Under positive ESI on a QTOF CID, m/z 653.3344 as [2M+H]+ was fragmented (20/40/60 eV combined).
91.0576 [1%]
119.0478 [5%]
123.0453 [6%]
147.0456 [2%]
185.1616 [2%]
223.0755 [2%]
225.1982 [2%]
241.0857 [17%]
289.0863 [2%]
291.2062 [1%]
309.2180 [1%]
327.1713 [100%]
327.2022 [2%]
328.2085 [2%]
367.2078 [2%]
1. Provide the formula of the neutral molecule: C19H22N2O3
2. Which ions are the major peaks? 327.1713 C19H23N2O3+, 241.0857 C15H13O3+, 123.0453 C7H7O2+, 119.0478 C8H7O+
3. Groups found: amide; primary amine; benzene ring; pyrrolidine
4. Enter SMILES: NC1CCN(C(=O)c2ccccc2OCCOc2ccccc2)C1
5. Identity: 1-[2-(2-phenoxyethoxy)benzoyl]pyrrolidin-3-amine
